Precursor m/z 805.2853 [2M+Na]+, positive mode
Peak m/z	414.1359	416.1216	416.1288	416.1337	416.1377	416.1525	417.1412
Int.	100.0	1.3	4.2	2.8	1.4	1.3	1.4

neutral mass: 391.1467
formula: C21H21N5OS
fragments: 414.1359 C21H21N5NaOS+
instrument: Bruker timsTOF Pro 2
collision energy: 40 eV
ccs: 270.7
